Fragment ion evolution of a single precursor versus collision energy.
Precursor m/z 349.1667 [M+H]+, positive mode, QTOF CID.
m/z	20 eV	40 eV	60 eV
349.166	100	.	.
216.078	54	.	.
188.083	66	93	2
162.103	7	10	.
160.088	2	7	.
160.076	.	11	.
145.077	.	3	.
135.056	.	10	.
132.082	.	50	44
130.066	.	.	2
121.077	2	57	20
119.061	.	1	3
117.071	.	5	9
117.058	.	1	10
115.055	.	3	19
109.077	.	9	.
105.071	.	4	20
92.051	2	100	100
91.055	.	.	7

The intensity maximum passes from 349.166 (C20H21N4O2+) at low energy to 92.051 (C6H6N+) at high energy.
- Which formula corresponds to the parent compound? C20H20N4O2
- Record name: N'-(2-cyanoethyl)-N-(2,3-dihydro-1H-inden-5-yl)-N'-[(pyridin-2-yl)methyl]ethanediamide
- Annotation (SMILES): N#CCCN(Cc1ccccn1)C(=O)C(=O)Nc1ccc2c(c1)CCC2
